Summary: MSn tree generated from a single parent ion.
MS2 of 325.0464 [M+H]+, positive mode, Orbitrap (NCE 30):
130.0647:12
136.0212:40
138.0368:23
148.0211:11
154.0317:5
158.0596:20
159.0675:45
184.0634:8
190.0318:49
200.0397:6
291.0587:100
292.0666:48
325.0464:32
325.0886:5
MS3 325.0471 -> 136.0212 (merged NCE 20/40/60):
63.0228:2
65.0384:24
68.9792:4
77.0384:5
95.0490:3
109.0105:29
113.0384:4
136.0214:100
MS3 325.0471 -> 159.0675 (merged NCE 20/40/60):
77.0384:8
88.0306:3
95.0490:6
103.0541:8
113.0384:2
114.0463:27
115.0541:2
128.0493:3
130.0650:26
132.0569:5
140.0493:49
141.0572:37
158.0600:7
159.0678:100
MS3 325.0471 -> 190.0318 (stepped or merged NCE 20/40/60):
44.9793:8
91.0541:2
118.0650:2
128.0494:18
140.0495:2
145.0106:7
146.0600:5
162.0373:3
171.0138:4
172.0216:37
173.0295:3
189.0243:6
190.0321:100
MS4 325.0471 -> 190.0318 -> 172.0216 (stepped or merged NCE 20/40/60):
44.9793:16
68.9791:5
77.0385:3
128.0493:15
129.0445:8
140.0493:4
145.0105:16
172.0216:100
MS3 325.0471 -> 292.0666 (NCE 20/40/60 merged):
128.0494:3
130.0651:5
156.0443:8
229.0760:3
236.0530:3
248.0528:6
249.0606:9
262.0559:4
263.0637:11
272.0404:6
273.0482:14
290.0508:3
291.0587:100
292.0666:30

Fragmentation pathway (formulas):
C17H13N2OS2+ -(C10H7NOS)-> C7H6NS+
C17H13N2OS2+ -(C7H4NS2)-> C10H9NO+
C17H13N2OS2+ -(C7H5NS)-> C10H8NOS+ -(H2O)-> C10H6NS+
C17H13N2OS2+ -(HS)-> C17H12N2OS+
- Empirical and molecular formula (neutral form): C17H12N2OS2
- 2D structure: O=c1cc(CSc2nc3ccccc3s2)c2ccccc2[nH]1
